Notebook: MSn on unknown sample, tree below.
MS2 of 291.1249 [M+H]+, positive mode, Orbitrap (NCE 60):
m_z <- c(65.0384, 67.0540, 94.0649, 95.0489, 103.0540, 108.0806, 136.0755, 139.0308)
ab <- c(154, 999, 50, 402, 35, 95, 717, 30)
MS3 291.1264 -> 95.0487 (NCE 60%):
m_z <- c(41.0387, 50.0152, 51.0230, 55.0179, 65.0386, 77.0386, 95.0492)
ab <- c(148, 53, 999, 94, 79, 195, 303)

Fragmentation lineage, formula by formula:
C16H20ClN2O+ -(C10H13ClN2)-> C6H7O+
- What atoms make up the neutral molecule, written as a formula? C16H19ClN2O
- In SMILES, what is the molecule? Cc1nc2c(o1)CCCC2NC(C)c1ccccc1Cl
